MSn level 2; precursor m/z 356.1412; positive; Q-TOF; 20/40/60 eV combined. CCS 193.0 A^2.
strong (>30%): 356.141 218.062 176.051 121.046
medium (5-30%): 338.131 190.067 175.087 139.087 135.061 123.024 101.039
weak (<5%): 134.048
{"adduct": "[M+H]+", "neutral_mass": "355.1332", "precursor_ion": "C19H19FN3O3+", "neutral_losses": "H2O (water) to 338.131", "formula": "C19H18FN3O3", "rdbe": "12", "smiles": "CCn1cc(NC(=O)CCc2ncc(-c3ccc(F)cc3)o2)ccc1=O"}
